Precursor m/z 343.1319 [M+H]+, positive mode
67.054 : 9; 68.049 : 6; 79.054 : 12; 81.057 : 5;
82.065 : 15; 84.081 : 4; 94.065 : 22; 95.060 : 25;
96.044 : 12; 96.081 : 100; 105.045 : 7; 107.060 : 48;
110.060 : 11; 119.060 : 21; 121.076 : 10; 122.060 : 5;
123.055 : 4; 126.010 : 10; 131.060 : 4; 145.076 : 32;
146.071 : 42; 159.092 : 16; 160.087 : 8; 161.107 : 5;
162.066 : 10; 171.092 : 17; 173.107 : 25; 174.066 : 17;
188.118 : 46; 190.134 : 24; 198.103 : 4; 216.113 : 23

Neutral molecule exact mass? 342.1247. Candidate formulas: C18H19ClN4O (-0.3 ppm), C15H22N2O5S (-0.9 ppm), C18H18F4O2 (+1.0 ppm); 36 CHNOPSFCl formulas within 5 ppm. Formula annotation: C18H19ClN4O. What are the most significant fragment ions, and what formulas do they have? 188.118 C11H14N3+, 145.076 C9H9N2+, 107.060 C6H7N2+, 96.081 C6H10N+, 95.060 C5H7N2+. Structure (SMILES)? O=C(Nc1ccccc1Cl)N1CCC2CN(c3ccccn3)CC21. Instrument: Orbitrap ID-X. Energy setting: 60% (normalized).
